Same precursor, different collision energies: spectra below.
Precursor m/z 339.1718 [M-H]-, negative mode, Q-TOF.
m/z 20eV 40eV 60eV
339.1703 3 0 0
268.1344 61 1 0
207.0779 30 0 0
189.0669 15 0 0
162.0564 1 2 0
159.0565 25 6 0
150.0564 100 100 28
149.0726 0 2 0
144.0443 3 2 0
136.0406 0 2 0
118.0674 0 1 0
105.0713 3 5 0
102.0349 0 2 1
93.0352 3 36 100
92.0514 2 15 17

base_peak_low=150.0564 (C8H8NO2-); base_peak_high=93.0352 (C6H5O-)
FRAGMENTS	268.1344 C17H18NO2-, 207.0779 C10H11N2O3-, 189.0669 C10H9N2O2-, 159.0565 C9H7N2O-, 150.0564 C8H8NO2-, 93.0352 C6H5O-, 92.0514 C6H6N-
FORMULA	C20H24N2O3
SMILES	CNC(=O)c1ccccc1OCC(=O)NC(C)Cc1ccccc1C
